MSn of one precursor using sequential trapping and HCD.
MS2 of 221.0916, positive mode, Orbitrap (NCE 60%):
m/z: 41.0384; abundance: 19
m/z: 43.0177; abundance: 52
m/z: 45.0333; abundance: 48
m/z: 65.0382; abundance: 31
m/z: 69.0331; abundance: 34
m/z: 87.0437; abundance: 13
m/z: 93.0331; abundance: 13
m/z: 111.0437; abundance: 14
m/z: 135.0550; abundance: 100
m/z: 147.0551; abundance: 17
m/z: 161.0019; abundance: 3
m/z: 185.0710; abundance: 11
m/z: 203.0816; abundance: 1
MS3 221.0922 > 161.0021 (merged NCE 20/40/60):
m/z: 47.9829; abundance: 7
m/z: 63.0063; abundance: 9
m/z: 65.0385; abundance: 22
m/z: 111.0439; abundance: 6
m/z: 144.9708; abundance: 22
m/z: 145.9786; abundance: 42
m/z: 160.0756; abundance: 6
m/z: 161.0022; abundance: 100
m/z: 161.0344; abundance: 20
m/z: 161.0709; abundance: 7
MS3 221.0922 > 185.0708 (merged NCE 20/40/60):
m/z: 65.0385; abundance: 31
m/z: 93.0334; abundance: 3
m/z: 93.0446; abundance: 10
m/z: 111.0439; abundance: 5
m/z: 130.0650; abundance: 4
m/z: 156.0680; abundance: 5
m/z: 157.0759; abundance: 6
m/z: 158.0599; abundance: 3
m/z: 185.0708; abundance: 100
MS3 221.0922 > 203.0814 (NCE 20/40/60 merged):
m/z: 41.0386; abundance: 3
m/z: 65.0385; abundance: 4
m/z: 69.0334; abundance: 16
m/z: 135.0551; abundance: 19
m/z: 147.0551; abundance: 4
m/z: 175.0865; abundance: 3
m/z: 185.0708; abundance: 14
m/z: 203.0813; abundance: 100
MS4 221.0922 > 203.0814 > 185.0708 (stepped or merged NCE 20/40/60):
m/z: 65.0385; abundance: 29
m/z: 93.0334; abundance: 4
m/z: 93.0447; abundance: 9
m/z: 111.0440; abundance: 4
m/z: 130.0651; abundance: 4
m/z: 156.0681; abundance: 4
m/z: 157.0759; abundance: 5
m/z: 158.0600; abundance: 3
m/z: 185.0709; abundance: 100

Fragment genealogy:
C11H13N2O3+ -(H4O2)-> C11H9N2O+
C11H13N2O3+ -(H2O)-> C11H11N2O2+ -(H2O)-> C11H9N2O+
{"adduct": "[M+H]+", "formula": "C11H12N2O3", "smiles": "O=C(O)CCCNc1nc2ccccc2o1"}
